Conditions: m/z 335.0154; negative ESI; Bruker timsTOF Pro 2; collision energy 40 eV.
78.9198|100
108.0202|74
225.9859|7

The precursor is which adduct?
[M-H]-
Exact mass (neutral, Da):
336.0222
What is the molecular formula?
C13H13BrN4O2
MS2 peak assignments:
225.9859 C9H9BrNO-, 108.0202 C4H2N3O-, 78.9198 Br-
Enter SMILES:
CC1CN(C(=O)Cn2ccnn2)c2cc(Br)ccc2O1
